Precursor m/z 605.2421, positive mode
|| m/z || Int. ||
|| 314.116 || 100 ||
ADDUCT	[2M+Na]+
FORMULA	C19H17NO2
FRAGMENTS	314.116 C19H17NNaO2+
INSTRUMENT	Bruker timsTOF Pro 2
COLLISION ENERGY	40 eV
CCS	290.9
